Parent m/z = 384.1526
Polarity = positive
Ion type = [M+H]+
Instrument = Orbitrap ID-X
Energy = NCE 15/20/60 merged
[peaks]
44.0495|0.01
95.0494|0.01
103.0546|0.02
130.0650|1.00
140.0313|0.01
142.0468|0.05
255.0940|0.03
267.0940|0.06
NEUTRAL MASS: 383.1445
FORMULA: C21H19F2N3O2
RDBE: 13
SMILES: CN(Cc1cc2ccccc2[nH]1)C(=O)C1CC(=O)N(c2c(F)cccc2F)C1
NAME: 1-(2,6-difluorophenyl)-N-[(1H-indol-2-yl)methyl]-N-methyl-5-oxopyrrolidine-3-carboxamide
